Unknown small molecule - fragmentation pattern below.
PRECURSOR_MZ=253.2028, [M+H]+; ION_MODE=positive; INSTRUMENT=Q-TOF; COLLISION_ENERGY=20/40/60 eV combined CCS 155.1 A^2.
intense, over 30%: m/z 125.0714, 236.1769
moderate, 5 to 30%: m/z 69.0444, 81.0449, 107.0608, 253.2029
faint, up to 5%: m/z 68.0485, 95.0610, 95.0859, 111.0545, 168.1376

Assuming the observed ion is [M+H]+, M is 253.2028 - 1.0073 = 252.1955 Da.
Accurate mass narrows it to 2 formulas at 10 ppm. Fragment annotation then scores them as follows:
C13H24N4O +2.0 ppm, 95%
C10H25FN4O2 -2.5 ppm, 0%
Scoring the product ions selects C13H24N4O (mass error +2.0 ppm, RDBE 4).
Proposed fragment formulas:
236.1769 C13H22N3O+, loss of ammonia (H3N)
125.0714 C6H9N2O+, loss of C7H16N2
107.0608 C6H7N2+, loss of C7H18N2O
81.0449 C4H5N2+, loss of C9H20N2O
69.0444 C3H5N2+, loss of C10H20N2O
Fragments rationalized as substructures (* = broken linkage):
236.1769 *C1CCCCCN(CC(O)Cn2cccn2)C1
125.0714 *CC(O)Cn1cccn1
107.0608 *CC(*)Cn1cccn1
81.0449 *Cn1cccn1
Identity: 1-(3-aminoazocan-1-yl)-3-(1H-pyrazol-1-yl)propan-2-ol, C13H24N4O, structure NC1CCCCCN(CC(O)Cn2cccn2)C1.
